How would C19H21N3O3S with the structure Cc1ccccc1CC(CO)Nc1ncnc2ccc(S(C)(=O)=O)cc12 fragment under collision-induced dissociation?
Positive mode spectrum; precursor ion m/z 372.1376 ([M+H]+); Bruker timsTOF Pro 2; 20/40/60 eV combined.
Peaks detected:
372.1382  100.0 [C19H22N3O3S+]
226.0466  4.4
224.0494  68.1
145.0643  74.1 [C10H9O+]
131.0862  4.6 [C10H11+]
119.0863  4.5 [C9H11+]
118.0534  7.0
105.0706  38.9 [C8H9+]
103.0548  3.2 [C8H7+]
91.0547  2.6 [C7H7+]
79.0543  3.1 [C6H7+]
77.0391  3.7 [C6H5+]
Collision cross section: 185.9
